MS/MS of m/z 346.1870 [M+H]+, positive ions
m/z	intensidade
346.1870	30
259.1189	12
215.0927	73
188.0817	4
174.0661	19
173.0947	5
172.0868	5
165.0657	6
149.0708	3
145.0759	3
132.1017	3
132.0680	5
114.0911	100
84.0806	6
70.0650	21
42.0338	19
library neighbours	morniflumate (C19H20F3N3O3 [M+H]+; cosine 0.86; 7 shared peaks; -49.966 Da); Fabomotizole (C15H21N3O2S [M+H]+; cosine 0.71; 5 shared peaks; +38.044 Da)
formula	C17H23N5O3
rdbe	9
smiles	Cn1cc(-c2cc(CNC(=O)OCCN3CCOCC3)ccn2)cn1
instrument	Orbitrap ID-X, MSn scans merged into one pseudo-MS2
collision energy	merged NCE 20/30/40/60
